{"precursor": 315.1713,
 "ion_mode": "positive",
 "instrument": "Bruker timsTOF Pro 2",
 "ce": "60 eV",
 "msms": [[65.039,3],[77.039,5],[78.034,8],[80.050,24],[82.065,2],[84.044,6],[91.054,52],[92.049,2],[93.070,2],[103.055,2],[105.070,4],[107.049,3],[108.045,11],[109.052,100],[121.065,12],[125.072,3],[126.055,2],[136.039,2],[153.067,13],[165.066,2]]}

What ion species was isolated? [M+H]+. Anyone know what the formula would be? C18H22N2O3. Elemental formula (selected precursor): C18H23N2O3+. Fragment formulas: 153.067 C7H9N2O2+, 109.052 C6H7NO+, 108.045 C6H6NO+, 91.054 C7H7+, 80.050 C5H6N+. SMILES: COc1ccccc1C(C)(C)CNC(=O)c1ccn(C)c(=O)c1.
